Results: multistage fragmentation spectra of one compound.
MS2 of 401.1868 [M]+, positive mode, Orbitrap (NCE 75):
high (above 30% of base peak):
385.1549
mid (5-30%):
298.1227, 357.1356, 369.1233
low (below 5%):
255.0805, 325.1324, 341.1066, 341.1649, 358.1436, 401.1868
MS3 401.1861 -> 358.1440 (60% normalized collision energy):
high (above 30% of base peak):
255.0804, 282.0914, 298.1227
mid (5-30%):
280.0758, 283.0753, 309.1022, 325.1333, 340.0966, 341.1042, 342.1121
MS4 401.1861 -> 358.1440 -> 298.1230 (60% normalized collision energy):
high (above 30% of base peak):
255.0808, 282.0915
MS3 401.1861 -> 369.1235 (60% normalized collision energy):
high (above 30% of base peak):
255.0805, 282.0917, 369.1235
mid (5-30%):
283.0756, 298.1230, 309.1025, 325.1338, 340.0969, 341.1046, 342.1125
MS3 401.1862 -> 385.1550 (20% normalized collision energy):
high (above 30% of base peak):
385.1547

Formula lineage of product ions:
C25H25N2O3+ -(C2H5N)-> C23H20NO3+ -(C2H4O2)-> C21H16NO+
C25H25N2O3+ -(C2H8)-> C23H17N2O3+
C25H25N2O3+ -(CH4)-> C24H21N2O3+
{"formula": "C25H25N2O3+", "smiles": "COC(=O)c1ccccc1-c1c2ccc(=[N+](C)C)cc-2oc2cc(N(C)C)ccc12", "name": "TMRM"}
